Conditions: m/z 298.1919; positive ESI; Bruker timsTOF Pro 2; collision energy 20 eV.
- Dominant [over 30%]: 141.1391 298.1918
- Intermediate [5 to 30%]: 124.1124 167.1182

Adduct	[M+H]+
Formula	C18H23N3O
Fragments	167.1182 C9H15N2O+, 141.1391 C8H17N2+, 124.1124 C8H14N+
Rdbe	9
Smiles	C1CN2CCCCC2C1NC(=O)NCC#Cc1ccccc1
Name	3-(octahydroindolizin-1-yl)-1-(3-phenylprop-2-yn-1-yl)urea
